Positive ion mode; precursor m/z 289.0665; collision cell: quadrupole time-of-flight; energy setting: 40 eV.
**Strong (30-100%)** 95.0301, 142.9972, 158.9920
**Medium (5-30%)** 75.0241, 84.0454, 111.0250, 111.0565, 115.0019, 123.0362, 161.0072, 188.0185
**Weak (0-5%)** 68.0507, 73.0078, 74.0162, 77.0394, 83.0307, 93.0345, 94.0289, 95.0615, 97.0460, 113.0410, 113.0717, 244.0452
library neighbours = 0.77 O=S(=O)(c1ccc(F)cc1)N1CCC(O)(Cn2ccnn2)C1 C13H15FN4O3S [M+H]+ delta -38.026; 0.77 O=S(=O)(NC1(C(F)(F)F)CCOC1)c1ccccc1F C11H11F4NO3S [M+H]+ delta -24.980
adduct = [M+H]+
neutral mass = 288.0580
candidate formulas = C8H14F2N2O5S (+0.3 ppm), C10H12N2O8 (-0.5 ppm), C11H13FN2O4S (+4.2 ppm), C10H16Cl2F2N2O (-5.4 ppm); 54 CHNOPSFCl formulas within 10 ppm
formula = C11H13FN2O4S
fragments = 158.9920 C6H4FO2S+; 142.9972 C6H4FOS+; 95.0301 C6H4F+
rdbe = 6
smiles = NC(=O)C1(O)CCN(S(=O)(=O)c2ccccc2F)C1
name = 1-(2-fluorobenzenesulfonyl)-3-hydroxypyrrolidine-3-carboxamide
